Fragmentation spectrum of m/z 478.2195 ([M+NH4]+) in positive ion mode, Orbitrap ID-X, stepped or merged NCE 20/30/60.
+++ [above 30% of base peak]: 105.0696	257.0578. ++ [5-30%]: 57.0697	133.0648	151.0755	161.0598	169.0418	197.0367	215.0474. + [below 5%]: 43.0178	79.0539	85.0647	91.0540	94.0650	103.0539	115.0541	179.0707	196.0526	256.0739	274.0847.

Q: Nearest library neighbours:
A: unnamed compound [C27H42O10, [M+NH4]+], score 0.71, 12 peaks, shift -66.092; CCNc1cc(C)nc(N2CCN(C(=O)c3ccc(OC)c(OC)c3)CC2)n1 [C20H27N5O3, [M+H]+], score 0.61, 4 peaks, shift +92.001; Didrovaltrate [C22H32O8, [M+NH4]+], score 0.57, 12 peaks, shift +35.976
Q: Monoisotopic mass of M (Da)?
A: 460.1864
Q: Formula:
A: C22H33ClO8
Q: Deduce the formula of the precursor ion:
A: C22H37ClNO8+
Q: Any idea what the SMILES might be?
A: CC(=O)OC1CC2C(COC(=O)CC(C)C)=COC(OC(=O)CC(C)C)C2C1(O)CCl
Q: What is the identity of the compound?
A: Chlorovaltrate K
